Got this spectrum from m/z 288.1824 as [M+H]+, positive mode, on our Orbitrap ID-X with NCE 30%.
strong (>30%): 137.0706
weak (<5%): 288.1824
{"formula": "C15H21N5O", "groups": "amide; pyridine; pyrazole", "smiles": "c1(CNC(=O)c2c(C)nn(C)c2C)cccc(N(C)C)n1"}
